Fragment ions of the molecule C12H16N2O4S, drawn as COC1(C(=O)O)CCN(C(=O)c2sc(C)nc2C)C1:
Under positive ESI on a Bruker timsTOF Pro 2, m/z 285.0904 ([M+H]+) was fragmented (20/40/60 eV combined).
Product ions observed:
**over 30%** 140.0169 225.0697 285.0906
**5 to 30%** 70.9959 112.0222 169.0434
**up to 5%** 114.0378
CCS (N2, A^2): 165.4
